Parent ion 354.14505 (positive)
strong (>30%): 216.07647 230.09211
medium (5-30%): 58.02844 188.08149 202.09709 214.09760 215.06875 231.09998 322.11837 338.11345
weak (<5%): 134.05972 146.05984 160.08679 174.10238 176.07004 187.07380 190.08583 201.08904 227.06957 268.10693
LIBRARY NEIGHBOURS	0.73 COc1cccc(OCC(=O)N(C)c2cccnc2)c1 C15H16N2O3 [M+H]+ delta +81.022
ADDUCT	[M+H]+
NEUTRAL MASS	353.1376
CANDIDATE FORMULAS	C19H19N3O4 (+0.6 ppm), C19H25ClFNS (-0.7 ppm), C12H19N9O2S (-1.3 ppm), C14H20ClN7O2 (+3.0 ppm), C12H21F6N3S (+4.9 ppm); 34 CHNOPSFCl formulas within 5 ppm
FORMULA	C19H19N3O4
FRAGMENTS	230.09211 C12H12N3O2+; 216.07647 C11H10N3O2+; 215.06875 C11H9N3O2+; 202.09709 C11H12N3O+; 188.08149 C10H10N3O+
SMILES	COc1cccc(Oc2c(C)nc(N)nc2-c2ccc(OC)cc2O)c1
NAME	2-[2-amino-5-(3-methoxyphenoxy)-6-methylpyrimidin-4-yl]-5-methoxyphenol
INSTRUMENT	Orbitrap ID-X
COLLISION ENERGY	NCE 60
